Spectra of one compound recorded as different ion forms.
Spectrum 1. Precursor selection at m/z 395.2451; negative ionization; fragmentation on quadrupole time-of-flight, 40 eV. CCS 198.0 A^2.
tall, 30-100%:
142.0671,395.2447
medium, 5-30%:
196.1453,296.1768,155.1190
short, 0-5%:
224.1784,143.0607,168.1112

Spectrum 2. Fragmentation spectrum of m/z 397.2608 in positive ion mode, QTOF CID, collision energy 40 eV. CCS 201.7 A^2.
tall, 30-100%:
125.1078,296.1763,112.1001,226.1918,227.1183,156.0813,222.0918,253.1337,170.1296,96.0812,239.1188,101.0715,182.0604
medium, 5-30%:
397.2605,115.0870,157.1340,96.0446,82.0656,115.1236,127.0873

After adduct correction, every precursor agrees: 396.2524 from 395.2451 as [M-H]-, 396.2535 from 397.2608 as [M+H]+.
1. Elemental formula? C23H32N4O2
2. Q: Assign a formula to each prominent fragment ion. from the [M+H]+ precursor, 296.1763 C18H22N3O+, 227.1183 C14H15N2O+, 226.1918 C12H24N3O+, 125.1078 C7H13N2+, 112.1001 C6H12N2+
3. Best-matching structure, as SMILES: c12ccccc1c(NC(=O)CN1CCCN(CC(=O)NC(C)(C)C)CC1)ccc2
4. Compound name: N-tert-butyl-2-(4-{[(naphthalen-1-yl)carbamoyl]methyl}-1,4-diazepan-1-yl)acetamide
